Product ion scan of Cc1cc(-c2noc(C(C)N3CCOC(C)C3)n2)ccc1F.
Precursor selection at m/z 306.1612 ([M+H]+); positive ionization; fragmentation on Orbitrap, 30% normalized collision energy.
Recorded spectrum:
- above 30% of base peak: 128.1068, 265.0972
- 5-30%: 221.0355
- below 5%: 131.0853, 135.1040, 134.0710, 247.0874, 306.1601
